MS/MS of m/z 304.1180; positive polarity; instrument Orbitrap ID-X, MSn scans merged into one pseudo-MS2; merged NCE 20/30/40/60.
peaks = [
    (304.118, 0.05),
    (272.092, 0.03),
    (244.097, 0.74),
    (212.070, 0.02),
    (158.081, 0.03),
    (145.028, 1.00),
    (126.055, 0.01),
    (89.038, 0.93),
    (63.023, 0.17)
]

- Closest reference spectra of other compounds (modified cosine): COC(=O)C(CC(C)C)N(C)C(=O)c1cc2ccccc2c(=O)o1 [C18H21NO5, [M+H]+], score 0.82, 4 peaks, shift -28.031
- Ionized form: [M+H]+
- Calc. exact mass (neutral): 303.1107
- Formula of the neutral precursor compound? C16H17NO5
- Which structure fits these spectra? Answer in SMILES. COC(=O)C1CC(OC)CN1C(=O)c1cc2ccccc2o1
